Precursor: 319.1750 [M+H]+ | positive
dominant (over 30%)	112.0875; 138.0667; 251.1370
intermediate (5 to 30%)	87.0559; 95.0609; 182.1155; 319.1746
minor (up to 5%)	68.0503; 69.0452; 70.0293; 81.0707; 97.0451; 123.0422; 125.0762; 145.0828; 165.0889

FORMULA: C14H21F3N4O
FRAGMENTS: 251.1370 C11H18F3N2O+, 138.0667 C6H8N3O+, 112.0875 C5H10N3+
NAME: 3-[2-(1H-pyrazol-1-yl)ethyl]-1-[(1S,2S)-2-(2,2,2-trifluoroethyl)cyclohexyl]urea
SMILES: FC(F)(F)CC1CCCCC1NC(=O)NCCn1cccn1
INSTRUMENT: Bruker timsTOF Pro 2
COLLISION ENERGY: 20/40/60 eV combined
